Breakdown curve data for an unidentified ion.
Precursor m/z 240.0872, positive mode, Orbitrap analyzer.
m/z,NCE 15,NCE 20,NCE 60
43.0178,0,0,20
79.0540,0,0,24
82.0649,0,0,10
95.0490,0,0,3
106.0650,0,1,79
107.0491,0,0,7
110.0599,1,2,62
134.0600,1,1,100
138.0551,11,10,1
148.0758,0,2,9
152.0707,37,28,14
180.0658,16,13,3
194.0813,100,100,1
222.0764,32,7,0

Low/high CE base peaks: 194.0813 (C10H12NO3+) / 134.0600 (C8H8NO+).
{"adduct": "[M+H]+", "fragments": "222.0764 C11H12NO4+, 194.0813 C10H12NO3+, 180.0658 C9H10NO3+, 152.0707 C8H10NO2+, 138.0551 C7H8NO2+, 134.0600 C8H8NO+, 110.0599 C6H8NO+, 106.0650 C7H8N+", "formula": "C11H13NO5", "smiles": "CC(=O)c1[nH]cc(CCC(=O)O)c1CC(=O)O", "name": "3-[5-acetyl-4-(carboxymethyl)-1H-pyrrol-3-yl]propanoic acid"}
